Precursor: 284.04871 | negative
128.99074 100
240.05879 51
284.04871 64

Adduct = [M-H]-
Formula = C13H13ClFNO3
Smiles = O=C(O)C1CCCN(C(=O)c2cc(Cl)ccc2F)C1
Instrument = Orbitrap ID-X
Collision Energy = NCE 20
